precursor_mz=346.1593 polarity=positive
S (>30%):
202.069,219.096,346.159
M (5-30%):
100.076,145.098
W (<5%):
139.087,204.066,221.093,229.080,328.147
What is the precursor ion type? [M+H]+
Which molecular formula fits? C18H23N3O2S
Annotate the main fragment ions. 219.096 C12H15N2S+; 202.069 C12H12NS+; 145.098 C6H13N2O2+; 139.087 C7H11N2O+; 100.076 C5H10NO+
Elucidated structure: s1c(CCNC(=O)C2CC(OC)CN2)nc(-c2ccccc2)c1C
Instrument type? Bruker timsTOF Pro 2
Which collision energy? 20 eV
CCS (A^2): 180.8
